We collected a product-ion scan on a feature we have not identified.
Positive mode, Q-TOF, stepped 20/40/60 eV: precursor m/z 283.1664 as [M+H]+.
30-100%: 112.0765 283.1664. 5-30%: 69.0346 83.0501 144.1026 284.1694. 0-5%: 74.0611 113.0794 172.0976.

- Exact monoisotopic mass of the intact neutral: 282.1580
- Looking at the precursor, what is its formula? C14H23N2O4+
- Can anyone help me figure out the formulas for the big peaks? 144.1026 C7H14NO2+, 112.0765 C6H10NO+, 83.0501 C5H7O+, 74.0611 C3H8NO+, 69.0346 C4H5O+
- If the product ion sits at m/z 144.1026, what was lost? C7H9NO2
- What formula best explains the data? C14H22N2O4
- Degrees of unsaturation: 5
- Write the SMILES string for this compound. O1CCC2(C1)CN(C(=O)C1CC(C)CC(=O)N1)CCO2
